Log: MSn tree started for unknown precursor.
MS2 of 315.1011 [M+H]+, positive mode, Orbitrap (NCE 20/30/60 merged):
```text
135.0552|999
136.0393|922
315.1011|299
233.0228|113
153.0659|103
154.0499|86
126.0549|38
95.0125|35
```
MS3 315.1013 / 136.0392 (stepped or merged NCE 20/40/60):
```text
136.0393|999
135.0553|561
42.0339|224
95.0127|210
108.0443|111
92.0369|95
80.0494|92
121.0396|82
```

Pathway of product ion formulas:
C13H19N2O5S+, minus C6H13NO3S gives C7H6NO2+
{"formula": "C13H18N2O5S", "smiles": "Cn1cc(C(=O)NS(=O)(=O)CC2CCCCO2)ccc1=O"}
